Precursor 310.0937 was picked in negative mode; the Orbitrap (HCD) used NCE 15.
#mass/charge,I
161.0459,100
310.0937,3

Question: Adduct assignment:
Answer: [M-H]-
Question: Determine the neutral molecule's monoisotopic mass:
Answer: 311.1018
Question: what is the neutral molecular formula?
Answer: C15H13N5O3
Question: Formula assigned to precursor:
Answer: C15H12N5O3-
Question: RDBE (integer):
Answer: 12
Question: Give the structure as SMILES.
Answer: COc1ccc(NC(=O)Nc2ccc3[nH]nnc(=O)c3c2)cc1
